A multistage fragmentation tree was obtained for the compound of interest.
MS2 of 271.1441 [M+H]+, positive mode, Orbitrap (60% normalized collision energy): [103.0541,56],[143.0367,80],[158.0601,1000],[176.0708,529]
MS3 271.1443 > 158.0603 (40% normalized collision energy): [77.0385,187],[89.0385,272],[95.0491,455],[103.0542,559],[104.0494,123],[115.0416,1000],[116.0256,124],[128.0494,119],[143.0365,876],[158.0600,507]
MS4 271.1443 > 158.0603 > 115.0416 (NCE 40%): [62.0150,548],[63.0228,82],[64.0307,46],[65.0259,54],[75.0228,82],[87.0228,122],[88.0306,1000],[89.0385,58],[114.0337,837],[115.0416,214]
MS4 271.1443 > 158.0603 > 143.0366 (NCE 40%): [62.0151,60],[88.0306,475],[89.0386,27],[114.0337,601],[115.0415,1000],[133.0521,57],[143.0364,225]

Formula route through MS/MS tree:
C16H19N2O2+ -(C6H11NO)-> C10H8NO+ -(C2H3O)-> C8H5N+
C16H19N2O2+ -(C6H11NO)-> C10H8NO+ -(CH3)-> C9H5NO+
Assigned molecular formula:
C16H18N2O2
Candidate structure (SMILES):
COc1ccc2nc(C(=O)N3CCCCC3)ccc2c1
